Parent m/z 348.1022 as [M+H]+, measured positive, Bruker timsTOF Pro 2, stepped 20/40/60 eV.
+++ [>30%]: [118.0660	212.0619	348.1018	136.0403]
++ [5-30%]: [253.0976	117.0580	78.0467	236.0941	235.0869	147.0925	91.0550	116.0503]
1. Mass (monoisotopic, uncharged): 347.0940
2. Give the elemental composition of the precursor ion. C16H18N3O4S+
3. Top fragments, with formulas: 253.0976 C15H13N2O2+; 235.0869 C15H11N2O+; 212.0619 C9H12N2O2S+; 147.0925 C9H11N2+; 136.0403 C7H6NO2+; 118.0660 C8H8N+; 117.0580 C8H7N+; 78.0467 C6H6+
4. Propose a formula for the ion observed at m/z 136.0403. C7H6NO2+
5. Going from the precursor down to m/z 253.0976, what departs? CH5NO2S
6. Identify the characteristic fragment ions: 91.0550 = benzyl/tropylium
7. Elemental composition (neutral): C16H17N3O4S
8. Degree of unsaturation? 10
9. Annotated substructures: aniline nitrogen; nitro; sulfonamide; benzene ring
10. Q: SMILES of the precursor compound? CNS(=O)(=O)c1ccc2c(c1)N(Cc1ccccc1[N+](=O)[O-])CC2
